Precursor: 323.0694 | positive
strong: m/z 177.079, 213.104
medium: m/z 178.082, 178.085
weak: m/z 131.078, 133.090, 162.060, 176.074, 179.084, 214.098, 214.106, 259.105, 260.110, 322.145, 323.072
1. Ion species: [M+H]+
2. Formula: C14H14N2O5S
3. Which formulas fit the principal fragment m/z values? 177.079 C10H11NO2+, 133.090 C9H11N+
4. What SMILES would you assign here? O=C(O)C1CCN(S(=O)(=O)Cc2ccon2)c2ccccc21
5. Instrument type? Bruker timsTOF Pro 2
6. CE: 20 eV
7. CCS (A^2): 165.3
